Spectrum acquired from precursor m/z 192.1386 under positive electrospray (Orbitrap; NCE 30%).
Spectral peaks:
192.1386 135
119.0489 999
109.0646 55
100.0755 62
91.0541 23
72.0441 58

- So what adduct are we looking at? [M+H]+
- So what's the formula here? C12H17NO
- What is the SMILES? c1(C(=O)N(CC)CC)cccc(C)c1
- Compound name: Diethyltoluamide
